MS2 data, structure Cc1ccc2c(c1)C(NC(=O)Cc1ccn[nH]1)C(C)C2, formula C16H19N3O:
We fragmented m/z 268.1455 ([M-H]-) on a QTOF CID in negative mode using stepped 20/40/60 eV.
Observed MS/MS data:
# 30-100%
81.0467 [C4H5N2-], 268.1463 [C16H18N3O-]
# 5-30%
107.0258 [C5H3N2O-], 158.0976 [C11H12N-]
Collision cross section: 168.4
